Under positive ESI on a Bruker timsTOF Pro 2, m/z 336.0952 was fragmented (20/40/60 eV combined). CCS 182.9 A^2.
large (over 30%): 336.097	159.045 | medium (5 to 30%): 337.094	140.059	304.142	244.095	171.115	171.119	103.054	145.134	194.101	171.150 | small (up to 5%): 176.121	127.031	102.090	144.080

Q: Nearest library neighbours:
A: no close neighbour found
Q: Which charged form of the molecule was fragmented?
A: [M+Na]+
Q: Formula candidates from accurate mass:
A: C16H15N3O4 (-0.9 ppm), C9H17F6N3S (+4.0 ppm), C9H12FN9O3 (+4.0 ppm), C14H20NO5P (-6.2 ppm), C12H19N5OS2 (+9.2 ppm); 47 CHNOPSFCl formulas within 10 ppm
Q: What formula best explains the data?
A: C16H15N3O4
Q: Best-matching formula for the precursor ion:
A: C16H15N3NaO4+
Q: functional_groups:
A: amide, benzene ring, morpholine, furan
Q: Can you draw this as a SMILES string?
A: Cc1cccc2cc(C(=O)N3CCOCC3c3ncon3)oc12
